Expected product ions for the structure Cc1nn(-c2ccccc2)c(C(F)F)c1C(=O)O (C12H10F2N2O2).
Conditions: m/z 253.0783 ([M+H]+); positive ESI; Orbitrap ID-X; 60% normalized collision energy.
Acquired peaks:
185.0707:30[C11H9N2O+] 169.0758:40[C11H9N2+] 142.0649:20[C10H8N+] 115.0539:41 105.0443:22 95.0488:100 77.0382:29[C6H5+] 51.0227:23
